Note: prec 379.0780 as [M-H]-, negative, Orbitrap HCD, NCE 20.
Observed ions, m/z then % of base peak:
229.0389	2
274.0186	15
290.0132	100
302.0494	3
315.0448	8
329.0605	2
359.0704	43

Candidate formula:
C18H13FN6OS
Suggested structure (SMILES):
N#Cc1ccc(-c2c(-c3ncn[nH]3)sc(N3CCOCC3)c2C#N)c(F)c1
